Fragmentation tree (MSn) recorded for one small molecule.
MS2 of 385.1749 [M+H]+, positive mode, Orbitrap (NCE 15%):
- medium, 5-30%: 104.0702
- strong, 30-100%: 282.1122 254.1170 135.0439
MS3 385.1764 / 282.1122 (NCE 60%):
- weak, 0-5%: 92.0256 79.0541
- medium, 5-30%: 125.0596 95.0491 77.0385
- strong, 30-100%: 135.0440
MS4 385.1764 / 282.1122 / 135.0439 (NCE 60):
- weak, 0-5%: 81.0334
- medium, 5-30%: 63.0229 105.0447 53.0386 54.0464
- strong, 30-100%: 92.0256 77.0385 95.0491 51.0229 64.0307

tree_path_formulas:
C21H25N2O5+, minus C4H9NO2 gives C17H16NO3+, minus C9H9NO gives C8H7O2+
Formula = C21H24N2O5
Smiles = O=C(CCNC(=O)C(Cc1ccccc1)NC(=O)c1ccc(OC)cc1)OC
